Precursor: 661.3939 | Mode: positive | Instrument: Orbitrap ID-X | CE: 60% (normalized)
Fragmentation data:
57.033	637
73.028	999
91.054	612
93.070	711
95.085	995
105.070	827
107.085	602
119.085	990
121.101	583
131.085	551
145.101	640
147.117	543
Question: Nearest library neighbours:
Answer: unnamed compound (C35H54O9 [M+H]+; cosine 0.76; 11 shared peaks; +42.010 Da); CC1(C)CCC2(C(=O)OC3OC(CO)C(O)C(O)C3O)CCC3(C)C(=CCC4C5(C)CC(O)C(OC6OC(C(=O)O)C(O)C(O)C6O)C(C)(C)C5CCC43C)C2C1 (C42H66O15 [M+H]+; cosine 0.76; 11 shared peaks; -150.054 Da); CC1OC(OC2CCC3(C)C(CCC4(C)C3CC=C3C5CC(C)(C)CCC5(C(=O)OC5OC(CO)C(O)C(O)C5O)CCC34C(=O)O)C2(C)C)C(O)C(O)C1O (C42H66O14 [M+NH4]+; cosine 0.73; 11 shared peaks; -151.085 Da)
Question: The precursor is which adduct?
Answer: [M+H]+
Question: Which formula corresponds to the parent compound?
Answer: C37H56O10
Question: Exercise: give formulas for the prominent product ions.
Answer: 145.101 C11H13+; 119.085 C9H11+; 105.070 C8H9+; 95.085 C7H11+; 93.070 C7H9+; 91.054 C7H7+; 73.028 C3H5O2+; 57.033 C3H5O+
Question: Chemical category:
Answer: Steroids and steroid derivatives / Cycloartanols and derivatives
Question: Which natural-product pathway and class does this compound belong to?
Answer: Terpenoids / Triterpenoids
Question: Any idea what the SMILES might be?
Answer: CC(=O)OC1CC23CC24CCC(OC2OCC(O)C(O)C2O)C(C)(C)C4CCC3C2(C)CC3OC4(CC(C)C3C12C)OCC1(C)OC14
